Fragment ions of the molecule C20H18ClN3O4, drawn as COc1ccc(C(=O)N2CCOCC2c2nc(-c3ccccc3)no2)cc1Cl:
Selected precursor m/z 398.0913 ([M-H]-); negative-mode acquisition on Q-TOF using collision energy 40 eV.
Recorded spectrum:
111.0009 91 C6H4Cl-
141.0110 24 C7H6ClO-
185.0012 100
CCS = 193.5
